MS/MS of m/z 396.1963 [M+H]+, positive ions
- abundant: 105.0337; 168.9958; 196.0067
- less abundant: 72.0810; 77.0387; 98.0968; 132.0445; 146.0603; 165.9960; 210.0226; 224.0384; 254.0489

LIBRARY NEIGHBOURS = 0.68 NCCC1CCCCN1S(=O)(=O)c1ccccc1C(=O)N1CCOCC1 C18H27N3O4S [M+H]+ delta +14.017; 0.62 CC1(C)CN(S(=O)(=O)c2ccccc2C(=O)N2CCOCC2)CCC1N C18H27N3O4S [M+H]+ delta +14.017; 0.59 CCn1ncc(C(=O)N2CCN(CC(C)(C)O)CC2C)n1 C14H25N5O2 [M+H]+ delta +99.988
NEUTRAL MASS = 395.1879
FORMULA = C19H29N3O4S
PRECURSOR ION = C19H30N3O4S+
FRAGMENTS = 254.0489 C11H12NO4S+; 224.0384 C10H10NO3S+; 210.0226 C9H8NO3S+; 196.0067 C8H6NO3S+; 168.9958 C7H5O3S+; 132.0445 C8H6NO+; 105.0337 C7H5O+; 77.0387 C6H5+
GROUPS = amide; tertiary amine; sulfonamide; benzene ring; morpholine
SMILES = CCC1CN(C)CCCN1S(=O)(=O)c1ccccc1C(=O)N1CCOCC1
INSTRUMENT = Bruker timsTOF Pro 2
COLLISION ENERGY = 60 eV
CCS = 185.2
